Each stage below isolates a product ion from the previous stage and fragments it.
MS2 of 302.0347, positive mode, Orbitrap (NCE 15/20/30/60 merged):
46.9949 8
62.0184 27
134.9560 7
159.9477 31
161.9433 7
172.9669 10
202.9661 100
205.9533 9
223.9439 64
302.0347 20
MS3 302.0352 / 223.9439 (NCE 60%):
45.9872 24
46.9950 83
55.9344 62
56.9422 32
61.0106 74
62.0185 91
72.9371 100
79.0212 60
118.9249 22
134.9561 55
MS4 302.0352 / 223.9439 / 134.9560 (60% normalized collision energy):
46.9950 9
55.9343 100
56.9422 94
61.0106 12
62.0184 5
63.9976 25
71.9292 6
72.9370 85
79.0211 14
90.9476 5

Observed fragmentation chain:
C13H14Cl2NO3+, minus C3H12NO gives C10H2Cl2O2+
{"adduct": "[M+H]+", "formula": "C13H13Cl2NO3", "smiles": "COc1cc(Cl)c(Cl)cc1C(=O)N1C2COCC1C2"}
